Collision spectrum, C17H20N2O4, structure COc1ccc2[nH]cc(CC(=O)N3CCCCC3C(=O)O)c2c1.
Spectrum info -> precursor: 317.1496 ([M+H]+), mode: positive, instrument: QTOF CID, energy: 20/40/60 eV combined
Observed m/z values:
strong (>30%): 130.087 [C6H12NO2+] 145.053 [C9H7NO+] 160.077 [C10H10NO+]
medium (5-30%): 84.081 [C5H10N+] 117.058 [C8H7N+] 317.150 [C17H21N2O4+]
weak (<5%): 189.056 271.145 [C16H19N2O2+]
